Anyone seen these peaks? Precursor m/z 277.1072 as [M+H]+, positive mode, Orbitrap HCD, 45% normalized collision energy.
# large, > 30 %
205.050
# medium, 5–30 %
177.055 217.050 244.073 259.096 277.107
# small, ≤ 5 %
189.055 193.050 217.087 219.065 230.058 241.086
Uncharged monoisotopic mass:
276.0998
Provide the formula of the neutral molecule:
C15H16O5
Major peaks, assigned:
259.096 C15H15O4+; 244.073 C14H12O4+; 217.050 C12H9O4+; 205.050 C11H9O4+; 177.055 C10H9O3+
Which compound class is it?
1-benzopyrans
Predicted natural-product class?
Polyketides / Chromanes
Groups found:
phenol, alcohol, benzene ring
In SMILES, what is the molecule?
c12c(cc3oc(C)cc(=O)c3c1O)OC(C(C)(C)O)C2
Title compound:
Visammiol
